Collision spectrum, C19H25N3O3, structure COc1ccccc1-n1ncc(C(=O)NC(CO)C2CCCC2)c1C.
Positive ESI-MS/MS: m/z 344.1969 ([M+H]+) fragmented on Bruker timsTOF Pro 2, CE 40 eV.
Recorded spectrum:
[148.0765,5]
[172.0641,7]
[174.0798,3]
[183.0563,2]
[189.1032,8]
[200.0589,29]
[215.0823,100]
[344.1977,2]
